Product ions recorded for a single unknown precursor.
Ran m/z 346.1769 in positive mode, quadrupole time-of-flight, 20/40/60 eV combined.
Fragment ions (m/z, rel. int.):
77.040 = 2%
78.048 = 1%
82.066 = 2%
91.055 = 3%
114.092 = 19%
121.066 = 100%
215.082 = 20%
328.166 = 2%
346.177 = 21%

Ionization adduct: [M+H]+
So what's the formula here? C18H23N3O4
Assigned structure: COc1ccc(Cn2cc(C(=O)N3CC(OC)CC3CO)cn2)cc1
